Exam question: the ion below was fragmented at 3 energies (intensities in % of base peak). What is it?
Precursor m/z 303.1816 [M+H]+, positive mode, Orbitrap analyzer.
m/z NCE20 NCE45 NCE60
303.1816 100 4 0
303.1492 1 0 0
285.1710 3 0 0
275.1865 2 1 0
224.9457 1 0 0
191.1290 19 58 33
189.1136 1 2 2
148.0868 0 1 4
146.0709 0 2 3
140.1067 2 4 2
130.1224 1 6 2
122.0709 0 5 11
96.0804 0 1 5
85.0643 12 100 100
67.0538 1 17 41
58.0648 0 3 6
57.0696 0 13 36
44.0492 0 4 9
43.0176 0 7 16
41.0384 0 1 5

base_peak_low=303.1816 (C16H23N4O2+); base_peak_high=85.0643 (C5H9O+)
Q: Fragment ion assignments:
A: 191.1290 C10H15N4+; 122.0709 C6H8N3+; 85.0643 C5H9O+; 67.0538 C5H7+; 57.0696 C4H9+; 43.0176 C2H3O+
Q: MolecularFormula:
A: C16H22N4O2
Q: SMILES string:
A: O=C(C1CCCCO1)N1CC2CN(c3ncccn3)CC2C1
